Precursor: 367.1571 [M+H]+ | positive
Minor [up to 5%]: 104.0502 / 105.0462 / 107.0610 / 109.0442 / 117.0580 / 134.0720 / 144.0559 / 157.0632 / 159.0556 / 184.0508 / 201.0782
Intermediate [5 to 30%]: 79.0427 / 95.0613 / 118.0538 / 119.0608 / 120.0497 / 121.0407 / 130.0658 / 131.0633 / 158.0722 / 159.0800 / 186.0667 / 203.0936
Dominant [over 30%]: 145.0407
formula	C20H19FN4O2
precursor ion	C20H20FN4O2+
groups	amide, benzene ring, pyridine, pyrazole, aryl fluoride
smiles	Cc1c(C(=O)NC2CCCOc3c(F)cccc32)cnn1-c1ccncc1
instrument	Bruker timsTOF Pro 2
collision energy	60 eV
ccs	199.3
